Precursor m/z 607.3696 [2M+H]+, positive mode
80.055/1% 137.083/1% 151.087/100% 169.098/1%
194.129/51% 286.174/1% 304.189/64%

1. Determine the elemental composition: C14H21N7O
2. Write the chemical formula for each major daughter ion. 304.189 C14H22N7O+; 194.129 C10H16N3O+; 151.087 C8H11N2O+
3. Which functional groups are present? amide; pyrazole
4. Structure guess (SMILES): CC(C)c1cc(C(=O)NC(C)c2nnnn2C2CC2)nn1C
5. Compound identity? N-[1-(1-cyclopropyl-1H-1,2,3,4-tetrazol-5-yl)ethyl]-1-methyl-5-(propan-2-yl)-1H-pyrazole-3-carboxamide
6. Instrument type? Bruker timsTOF Pro 2
7. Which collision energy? 40 eV
8. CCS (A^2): 231.6
